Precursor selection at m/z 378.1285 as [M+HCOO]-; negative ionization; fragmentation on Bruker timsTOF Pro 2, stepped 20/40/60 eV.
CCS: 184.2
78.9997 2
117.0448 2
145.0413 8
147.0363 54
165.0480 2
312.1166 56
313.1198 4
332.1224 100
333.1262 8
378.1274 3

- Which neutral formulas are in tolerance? C14H18F3N3O3 (+0.8 ppm), C13H23ClF3NO3 (-4.7 ppm), C8H21ClFN7O4 (-7.4 ppm), C9H25ClN5O4P (-8.9 ppm); 53 CHNOPSFCl formulas within 10 ppm
- Which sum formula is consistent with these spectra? C14H18F3N3O3
- Parent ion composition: C15H19F3N3O5-
- Main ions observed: 332.1224 C14H17F3N3O3-, 312.1166 C14H16F2N3O3-, 145.0413 C8H5N2O-
- Characteristic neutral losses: CH2O2 (formic acid from the adduct) to 332.1224
- Moieties: alcohol, urea, pyridine, piperidine, trifluoromethyl
- Canonical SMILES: O=C(NCc1cccnc1OCC(F)(F)F)N1CCCC(O)C1
